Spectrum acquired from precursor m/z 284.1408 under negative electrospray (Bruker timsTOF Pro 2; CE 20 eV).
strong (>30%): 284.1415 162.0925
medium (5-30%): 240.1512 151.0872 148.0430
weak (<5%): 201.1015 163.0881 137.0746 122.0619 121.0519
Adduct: [M-H]-
Formula: C16H19N3O2
Groups: amide, benzene ring, pyrazole
Smiles: CCc1cc(C(=O)N2CC(C)Oc3cc(C)ccc32)[nH]n1
